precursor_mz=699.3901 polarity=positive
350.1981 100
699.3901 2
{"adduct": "[2M+H]+", "formula": "C20H23N5O", "instrument": "Bruker timsTOF Pro 2", "collision_energy": "20 eV", "ccs": "264.2"}
